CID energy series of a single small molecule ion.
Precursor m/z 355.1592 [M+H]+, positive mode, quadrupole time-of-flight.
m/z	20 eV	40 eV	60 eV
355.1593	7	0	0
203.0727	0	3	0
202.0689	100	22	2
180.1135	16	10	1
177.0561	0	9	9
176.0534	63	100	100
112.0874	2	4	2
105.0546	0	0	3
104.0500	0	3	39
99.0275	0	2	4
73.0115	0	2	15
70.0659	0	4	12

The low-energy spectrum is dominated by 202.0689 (C12H12NS+), the high-energy spectrum by 176.0534 (C10H10NS+).
Formula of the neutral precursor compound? C19H22N4OS. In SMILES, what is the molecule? s1c(-c2ccccc2)nc(C)c1C(C)N(C)Cc1noc(C2CC2)n1. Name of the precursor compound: [(5-cyclopropyl-1,2,4-oxadiazol-3-yl)methyl](methyl)[1-(4-methyl-2-phenyl-1,3-thiazol-5-yl)ethyl]amine.
